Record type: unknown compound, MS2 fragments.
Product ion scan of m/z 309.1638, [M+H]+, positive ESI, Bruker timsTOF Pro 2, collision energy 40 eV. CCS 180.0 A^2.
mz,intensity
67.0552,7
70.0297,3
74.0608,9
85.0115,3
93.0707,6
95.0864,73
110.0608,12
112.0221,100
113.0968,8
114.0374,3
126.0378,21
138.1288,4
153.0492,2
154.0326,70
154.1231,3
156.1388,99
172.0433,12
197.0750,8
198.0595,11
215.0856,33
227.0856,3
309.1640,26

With [M+H]+ as the ion type, we get M = 309.1638 - 1.0073 = 308.1565.
At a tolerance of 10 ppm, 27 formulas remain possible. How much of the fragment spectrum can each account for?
C9H24N8S2 0.0 ppm, 55%
C13H25FN2O3S -1.5 ppm, 79%
C16H24N2O2S +2.2 ppm, 98%
C11H25ClN6S +5.0 ppm, 69%
C9H21FN8OS +7.2 ppm, 87%
The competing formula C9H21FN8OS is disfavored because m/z 198.0595, explained by C16H24N2O2S as C9H12NO2S+, is not a subformula ion of it.
Most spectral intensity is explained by C16H24N2O2S; it sits at +2.2 ppm with RDBE 6.
Working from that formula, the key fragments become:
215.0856 C9H15N2O2S+, loss of C7H10
156.1388 C9H18NO+, loss of C7H7NOS
154.0326 C7H8NOS+, loss of C9H17NO
126.0378 C6H8NS+, loss of C10H17NO2
112.0221 C5H6NS+, loss of C11H19NO2
110.0608 C6H8NO+, loss of C10H17NOS
95.0864 C7H11+, loss of C9H14N2O2S
Structural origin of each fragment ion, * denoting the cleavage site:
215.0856 *OCCN(*)C(=O)CCc1scnc1C
156.1388 *N1CCOC2(CCCCC2)C1
154.0326 *C(=O)CCc1scnc1C
126.0378 *CCc1scnc1C
Confirmed: Cc1ncsc1CCC(=O)N1CCOC2(CCCCC2)C1 (C16H24N2O2S).
